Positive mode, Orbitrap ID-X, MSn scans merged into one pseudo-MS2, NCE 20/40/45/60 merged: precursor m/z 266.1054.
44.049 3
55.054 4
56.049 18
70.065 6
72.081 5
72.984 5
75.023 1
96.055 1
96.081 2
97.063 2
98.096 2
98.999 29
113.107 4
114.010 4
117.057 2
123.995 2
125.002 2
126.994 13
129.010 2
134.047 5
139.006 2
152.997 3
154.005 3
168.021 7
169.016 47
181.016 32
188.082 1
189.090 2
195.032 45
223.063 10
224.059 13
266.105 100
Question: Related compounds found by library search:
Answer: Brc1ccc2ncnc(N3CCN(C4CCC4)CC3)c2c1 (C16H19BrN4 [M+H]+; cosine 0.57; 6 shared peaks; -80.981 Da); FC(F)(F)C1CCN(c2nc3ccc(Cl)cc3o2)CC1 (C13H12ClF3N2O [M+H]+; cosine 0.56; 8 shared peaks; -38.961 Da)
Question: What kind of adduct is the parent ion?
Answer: [M+H]+
Question: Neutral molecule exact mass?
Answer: 265.0982
Question: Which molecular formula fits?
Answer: C13H16ClN3O
Question: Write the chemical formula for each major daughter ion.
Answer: 195.032 C9H8ClN2O+; 181.016 C8H6ClN2O+; 169.016 C7H6ClN2O+
Question: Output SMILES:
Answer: C1CN(c2nc3cc(Cl)ccc3o2)CCC(C)N1
